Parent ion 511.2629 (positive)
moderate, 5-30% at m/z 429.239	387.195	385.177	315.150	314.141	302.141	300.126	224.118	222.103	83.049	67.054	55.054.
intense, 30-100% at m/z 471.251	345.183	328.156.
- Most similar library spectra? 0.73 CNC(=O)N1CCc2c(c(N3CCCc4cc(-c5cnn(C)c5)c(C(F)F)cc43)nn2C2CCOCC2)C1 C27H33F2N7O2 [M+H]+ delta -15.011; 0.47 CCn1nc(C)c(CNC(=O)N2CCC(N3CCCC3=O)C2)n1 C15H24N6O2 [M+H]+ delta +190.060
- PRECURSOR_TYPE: [M+H]+
- Which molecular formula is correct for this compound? C27H32F2N6O2
- Major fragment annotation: 471.251 C27H31N6O2+; 222.103 C14H12N3+; 55.054 C4H7+
- IHD? 14
- Substructure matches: amide; aniline nitrogen; benzene ring; pyrazole
- What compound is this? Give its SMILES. C1Cc2c(c(N3CCCc4cc(-c5cnn(C)c5)c(C(F)F)cc43)nn2C2CCOCC2)CN1C(C)=O
- Which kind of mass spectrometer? Orbitrap ID-X, MSn scans merged into one pseudo-MS2
- Which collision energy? stepped or merged NCE 20/30/40/60
